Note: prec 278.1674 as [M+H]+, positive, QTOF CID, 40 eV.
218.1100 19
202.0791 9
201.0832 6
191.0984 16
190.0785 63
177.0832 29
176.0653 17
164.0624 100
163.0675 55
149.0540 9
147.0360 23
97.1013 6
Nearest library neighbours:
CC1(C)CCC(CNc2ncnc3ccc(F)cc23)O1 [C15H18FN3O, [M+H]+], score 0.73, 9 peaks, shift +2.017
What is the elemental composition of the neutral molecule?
C15H20FN3O
Label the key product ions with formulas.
218.1100 C12H13FN3+; 202.0791 C11H9FN3+; 201.0832 C12H10FN2+; 190.0785 C10H9FN3+; 164.0624 C8H7FN3+; 147.0360 C8H4FN2+; 97.1013 C7H13+
What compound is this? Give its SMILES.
CC(C)C(Nc1ncnc2ccc(F)cc12)C(C)(C)O
